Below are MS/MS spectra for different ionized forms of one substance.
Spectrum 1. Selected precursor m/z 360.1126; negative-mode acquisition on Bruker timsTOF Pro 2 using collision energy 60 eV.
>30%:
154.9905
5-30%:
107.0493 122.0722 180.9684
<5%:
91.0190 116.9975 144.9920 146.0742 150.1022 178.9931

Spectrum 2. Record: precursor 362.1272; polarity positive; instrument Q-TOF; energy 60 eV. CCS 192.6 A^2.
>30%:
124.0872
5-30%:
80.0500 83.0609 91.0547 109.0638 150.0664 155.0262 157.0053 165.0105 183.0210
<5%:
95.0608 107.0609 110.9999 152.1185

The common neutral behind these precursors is 361.1199 from 360.1126 as [M-H]-; 361.1199 from 362.1272 as [M+H]+.
Molecular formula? C18H20ClN3O3
Top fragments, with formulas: from the [M+H]+ precursor, 183.0210 C9H8ClO2+; 157.0053 C7H6ClO2+; 150.0664 C7H8N3O+; 124.0872 C6H10N3+; 109.0638 C7H9O+
Annotated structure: Cn1nc(C2CCC2)cc1NC(=O)Cc1cc(Cl)c2c(c1)OCCO2
